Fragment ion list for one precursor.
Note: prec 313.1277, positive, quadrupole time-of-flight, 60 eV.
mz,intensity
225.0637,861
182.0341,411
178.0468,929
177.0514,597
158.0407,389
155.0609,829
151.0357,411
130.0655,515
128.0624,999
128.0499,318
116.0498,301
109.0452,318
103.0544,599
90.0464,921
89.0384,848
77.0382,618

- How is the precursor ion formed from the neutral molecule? [M+H]+
- State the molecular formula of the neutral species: C14H15F3N4O
- SMILES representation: CCNC(=O)NCc1ccc(-n2ccc(C(F)(F)F)n2)cc1
